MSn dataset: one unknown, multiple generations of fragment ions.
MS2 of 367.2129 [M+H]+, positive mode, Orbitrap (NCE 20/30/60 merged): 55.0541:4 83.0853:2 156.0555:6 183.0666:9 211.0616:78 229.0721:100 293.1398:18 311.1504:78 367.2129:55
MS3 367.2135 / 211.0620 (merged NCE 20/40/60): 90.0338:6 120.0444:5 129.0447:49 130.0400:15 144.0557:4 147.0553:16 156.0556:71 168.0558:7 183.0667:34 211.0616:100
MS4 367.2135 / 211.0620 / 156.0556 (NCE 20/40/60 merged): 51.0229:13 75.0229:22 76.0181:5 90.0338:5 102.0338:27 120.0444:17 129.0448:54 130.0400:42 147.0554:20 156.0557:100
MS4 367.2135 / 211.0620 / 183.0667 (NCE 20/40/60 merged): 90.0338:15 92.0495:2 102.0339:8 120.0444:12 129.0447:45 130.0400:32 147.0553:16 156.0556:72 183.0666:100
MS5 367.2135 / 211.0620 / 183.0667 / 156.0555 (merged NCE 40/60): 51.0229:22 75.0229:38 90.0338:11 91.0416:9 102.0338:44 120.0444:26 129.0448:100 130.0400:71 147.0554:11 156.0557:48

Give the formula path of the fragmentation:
C21H27N4O2+, minus C10H20O gives C11H7N4O+, minus C2HNO gives C9H6N3+
C21H27N4O2+, minus C10H20O gives C11H7N4O+, minus CO gives C10H7N4+, minus CHN gives C9H6N3+
1. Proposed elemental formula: C21H26N4O2
2. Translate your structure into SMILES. CCC(C)OC(=O)c1c(N)n(C2CCCCC2)c2nc3ccccc3nc12
